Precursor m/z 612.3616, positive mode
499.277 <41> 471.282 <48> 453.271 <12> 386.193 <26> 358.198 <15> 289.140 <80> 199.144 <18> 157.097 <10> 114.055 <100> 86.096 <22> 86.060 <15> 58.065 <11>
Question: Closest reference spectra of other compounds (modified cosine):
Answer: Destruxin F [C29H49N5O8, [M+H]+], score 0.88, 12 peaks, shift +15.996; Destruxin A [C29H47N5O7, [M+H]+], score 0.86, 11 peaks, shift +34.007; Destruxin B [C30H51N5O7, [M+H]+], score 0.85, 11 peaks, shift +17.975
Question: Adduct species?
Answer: [M+H]+
Question: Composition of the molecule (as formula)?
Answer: C29H49N5O9
Question: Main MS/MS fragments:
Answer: 86.096 C5H12N+
Question: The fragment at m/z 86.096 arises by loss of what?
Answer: C24H38N4O9
Question: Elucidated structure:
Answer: CCC(C)C1NC(=O)C2CCCN2C(=O)C(CC(O)CO)OC(=O)CCNC(=O)C(C)N(C)C(=O)C(C(C)C)N(C)C1=O
Question: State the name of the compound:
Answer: Destruxin Ed1
Question: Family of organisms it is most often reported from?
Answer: Clavicipitaceae
Question: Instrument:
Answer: Orbitrap ID-X
Question: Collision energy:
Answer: NCE 30
